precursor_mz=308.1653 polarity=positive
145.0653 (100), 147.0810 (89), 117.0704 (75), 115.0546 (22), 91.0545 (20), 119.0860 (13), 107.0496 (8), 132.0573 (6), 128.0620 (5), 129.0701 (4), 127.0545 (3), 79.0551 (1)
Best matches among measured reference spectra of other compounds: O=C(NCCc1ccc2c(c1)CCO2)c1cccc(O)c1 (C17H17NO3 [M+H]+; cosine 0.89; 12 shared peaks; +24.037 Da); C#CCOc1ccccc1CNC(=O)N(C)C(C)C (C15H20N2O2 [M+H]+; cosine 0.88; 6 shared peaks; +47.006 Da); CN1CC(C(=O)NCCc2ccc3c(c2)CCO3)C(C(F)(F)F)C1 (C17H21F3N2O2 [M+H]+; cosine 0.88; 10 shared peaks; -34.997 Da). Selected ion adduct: [M+H]+. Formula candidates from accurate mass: C13H21N7S (+0.4 ppm), C17H22FNO3 (-1.1 ppm), C20H21NO2 (+2.6 ppm), C12H26ClN5S (-5.6 ppm), C13H18FN7O (+7.6 ppm); 22 CHNOPSFCl formulas within 10 ppm. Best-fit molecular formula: C20H21NO2. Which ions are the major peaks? 147.0810 C10H11O+; 145.0653 C10H9O+; 117.0704 C9H9+. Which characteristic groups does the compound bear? amide, benzene ring. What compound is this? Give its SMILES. C(=O)(NCCc1ccc2c(c1)CCO2)c1cccc2c1CCC2. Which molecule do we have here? N-[2-(2,3-dihydro-1-benzofuran-5-yl)ethyl]-2,3-dihydro-1H-indene-4-carboxamide. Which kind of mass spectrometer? Bruker timsTOF Pro 2. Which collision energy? 40 eV. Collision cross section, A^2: 173.6.
